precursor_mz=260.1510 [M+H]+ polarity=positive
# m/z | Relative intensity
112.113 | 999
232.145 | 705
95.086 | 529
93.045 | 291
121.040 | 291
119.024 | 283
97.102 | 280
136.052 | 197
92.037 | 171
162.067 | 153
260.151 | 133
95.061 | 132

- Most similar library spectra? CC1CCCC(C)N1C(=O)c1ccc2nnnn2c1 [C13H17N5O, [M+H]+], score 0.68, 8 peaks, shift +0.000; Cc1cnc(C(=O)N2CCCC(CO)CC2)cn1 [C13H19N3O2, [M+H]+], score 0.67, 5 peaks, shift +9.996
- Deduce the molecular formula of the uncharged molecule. C13H17N5O
- Which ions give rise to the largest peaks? 112.113 C7H14N+, 97.102 C7H13+, 95.086 C7H11+
- Identify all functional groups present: amide; pyridine; pyrrolidine
- Elucidated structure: CC1CCC(C)(C)N1C(=O)c1ccc2nnnn2c1
- Which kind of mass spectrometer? Bruker timsTOF Pro 2
- Collision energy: 20/40/60 eV combined
- CCS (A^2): 162.4
